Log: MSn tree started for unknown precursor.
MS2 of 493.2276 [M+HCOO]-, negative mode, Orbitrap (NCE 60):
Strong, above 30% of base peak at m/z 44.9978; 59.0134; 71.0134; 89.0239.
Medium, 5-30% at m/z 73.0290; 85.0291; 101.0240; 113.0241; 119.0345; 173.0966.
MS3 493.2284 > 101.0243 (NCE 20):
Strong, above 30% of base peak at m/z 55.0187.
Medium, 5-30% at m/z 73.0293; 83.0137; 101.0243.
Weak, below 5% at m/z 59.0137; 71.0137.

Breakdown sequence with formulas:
C22H37O12- -(C18H32O9)-> C4H5O3-
Based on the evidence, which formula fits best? C21H36O10
Can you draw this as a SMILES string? CC(C)(OC1OC(CO)C(O)C(O)C1O)C1CCC(O)(CO)C2CC(=O)C(C)(O)C2C1
Compound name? Atractyloside A
